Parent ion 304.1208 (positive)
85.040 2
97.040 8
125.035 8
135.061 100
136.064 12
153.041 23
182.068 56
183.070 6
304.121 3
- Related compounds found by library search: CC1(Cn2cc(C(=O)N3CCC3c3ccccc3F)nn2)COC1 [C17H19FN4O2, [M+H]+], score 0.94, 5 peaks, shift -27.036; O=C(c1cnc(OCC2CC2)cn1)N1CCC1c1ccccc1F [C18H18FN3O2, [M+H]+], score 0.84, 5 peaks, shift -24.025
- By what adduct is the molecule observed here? [M+H]+
- If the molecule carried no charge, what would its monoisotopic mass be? 303.1132
- Best-fit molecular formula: C14H14FN5O2
- Identify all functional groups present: amide; benzene ring; aryl fluoride
- Give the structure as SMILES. C(C(N)=O)n1cc(C(=O)N2CCC2c2ccccc2F)nn1
- Assigned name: 2-{4-[2-(2-fluorophenyl)azetidine-1-carbonyl]-1H-1,2,3-triazol-1-yl}acetamide
- MS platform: Bruker timsTOF Pro 2
- Collision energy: 20 eV
- Collision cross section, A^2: 169.8
